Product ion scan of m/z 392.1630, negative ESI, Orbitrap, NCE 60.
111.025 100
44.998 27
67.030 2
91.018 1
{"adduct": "[M+HCOO]-", "candidate_formulas": "C10H24ClF2N7O2 (0.0 ppm), C19H26NO3P (-0.7 ppm), C18H22FN3O3 (+0.8 ppm), C20H26ClNO2 (-1.2 ppm); 24 CHNOPSFCl formulas within 5 ppm", "formula": "C18H22FN3O3", "fragments": "111.025 C6H4FO-", "rdbe": "9", "smiles": "O=C(CCOc1ccccc1F)NC1CC(Cn2ccnc2)CC1O"}
